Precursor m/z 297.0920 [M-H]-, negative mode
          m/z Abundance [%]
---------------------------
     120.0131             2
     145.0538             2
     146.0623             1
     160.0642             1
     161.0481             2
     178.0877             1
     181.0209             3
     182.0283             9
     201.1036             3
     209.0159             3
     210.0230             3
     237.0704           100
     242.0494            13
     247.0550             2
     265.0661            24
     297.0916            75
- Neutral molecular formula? C13H18N2O4S
- Give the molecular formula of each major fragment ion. 265.0661 C12H13N2O3S-, 242.0494 C10H12NO4S-, 237.0704 C11H13N2O2S-, 182.0283 C8H8NO2S-, 181.0209 C8H7NO2S-
- Annotated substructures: ester; methoxy; aniline nitrogen; sulfonamide; benzene ring
- Proposed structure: COC(=O)CNc1cccc(S(=O)(=O)NC2CC2)c1C
- Which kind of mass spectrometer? Bruker timsTOF Pro 2
- Energy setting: 20 eV
